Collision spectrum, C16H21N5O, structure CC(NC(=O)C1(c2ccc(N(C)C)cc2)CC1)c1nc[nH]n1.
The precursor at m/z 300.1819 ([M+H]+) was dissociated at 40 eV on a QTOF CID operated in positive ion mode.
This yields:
91.055 3 C7H7+
115.055 3 C9H7+
116.063 3 C9H8+
117.064 7
118.066 12 C8H8N+
130.066 9 C9H8N+
131.074 13 C9H9N+
132.082 17 C9H10N+
144.082 31 C10H10N+
145.089 41 C10H11N+
158.098 10 C11H12N+
159.104 7 C11H13N+
160.113 100 C11H14N+
CCS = 175.4
